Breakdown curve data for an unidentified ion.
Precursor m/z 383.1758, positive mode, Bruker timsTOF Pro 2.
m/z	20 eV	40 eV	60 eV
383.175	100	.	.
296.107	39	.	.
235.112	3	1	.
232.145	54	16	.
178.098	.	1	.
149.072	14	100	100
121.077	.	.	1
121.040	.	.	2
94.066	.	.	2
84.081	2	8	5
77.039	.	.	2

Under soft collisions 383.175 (C17H27N4O4S+) leads; under hard collisions 149.072 (C8H9N2O+) leads.
1. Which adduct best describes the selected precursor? [M+H]+
2. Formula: C17H26N4O4S
3. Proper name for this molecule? 3-[3-(morpholine-4-sulfonyl)piperidine-1-carbonyl]-4,5,6,7-tetrahydro-2H-indazole
4. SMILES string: O=C(c1[nH]nc2c1CCCC2)N1CCCC(S(=O)(=O)N2CCOCC2)C1
